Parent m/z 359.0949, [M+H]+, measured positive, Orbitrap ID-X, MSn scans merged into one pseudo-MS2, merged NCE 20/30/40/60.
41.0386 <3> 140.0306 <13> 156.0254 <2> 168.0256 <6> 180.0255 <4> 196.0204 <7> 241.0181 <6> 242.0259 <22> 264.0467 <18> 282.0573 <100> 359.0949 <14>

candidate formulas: C15H14F4N4S (+0.3 ppm), C17H12F2N4O3 (-0.3 ppm), C14H18F4O4S (+4.0 ppm), C10H19ClN4O8 (-4.2 ppm); 65 CHNOPSFCl formulas within 5 ppm
formula: C17H12F2N4O3
precursor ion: C17H13F2N4O3+
smiles: CC1COc2c(F)c(F)cc3c(=O)c(C(=O)Nc4ncccn4)cn1c23
